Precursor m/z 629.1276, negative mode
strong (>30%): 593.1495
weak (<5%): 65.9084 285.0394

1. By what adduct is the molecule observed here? [M+Cl]-
2. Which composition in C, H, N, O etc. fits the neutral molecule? C27H30O15
3. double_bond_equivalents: 13
4. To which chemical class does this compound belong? Flavonoid glycosides
5. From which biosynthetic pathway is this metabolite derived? Shikimates and Phenylpropanoids / Flavonoids / Flavonols
6. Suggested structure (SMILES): CC1OC(OCC2OC(Oc3c(-c4ccc(O)cc4)oc4cc(O)cc(O)c4c3=O)C(O)C(O)C2O)C(O)C(O)C1O
7. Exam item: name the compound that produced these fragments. Nicotiflorin
8. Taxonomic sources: Ginkgo biloba, Camellia sinensis and others
9. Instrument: Orbitrap ID-X
10. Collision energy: NCE 20
